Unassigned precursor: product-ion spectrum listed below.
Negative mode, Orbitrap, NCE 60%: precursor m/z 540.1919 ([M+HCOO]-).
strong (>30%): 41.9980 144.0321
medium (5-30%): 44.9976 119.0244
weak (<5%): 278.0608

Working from [M+HCOO]-: M = 540.1919 - 44.9982 = 495.1937 Da.
Exam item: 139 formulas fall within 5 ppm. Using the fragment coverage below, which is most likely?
C28H26ClN7 -0.3 ppm, 100%
C28H25F4N3O +0.6 ppm, 100%
C25H29N5O4S -0.7 ppm, 100%
C19H28F3N5O7 -0.8 ppm, 100%
C26H22FN9O +1.1 ppm, 100%
Candidates C25H29N5O4S and C28H26ClN7 share identical fragment coverage; final call C25H29N5O4S (-0.7 ppm, RDBE 14).
So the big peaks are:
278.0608 C12H12N3O3S-, loss of C14H18N2O3
41.9980 CNO-, loss of C25H30N4O5S; cyanate
Substructures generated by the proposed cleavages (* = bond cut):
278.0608 *c1nnc(-c2ccc(S(=O)(=O)N3CCCC3)cc2)o1
Structure: O=C(NCCCN1CCCc2ccccc21)c1nnc(-c2ccc(S(=O)(=O)N3CCCC3)cc2)o1 (C25H29N5O4S).
